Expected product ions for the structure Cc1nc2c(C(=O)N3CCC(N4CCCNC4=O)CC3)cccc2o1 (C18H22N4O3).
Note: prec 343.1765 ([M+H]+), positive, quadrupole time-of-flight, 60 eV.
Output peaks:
77.0385:3 78.0337:3 91.0179:24 104.0496:9 106.0287:19 132.0446:100 160.0395:82
Ion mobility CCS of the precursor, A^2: 175.3
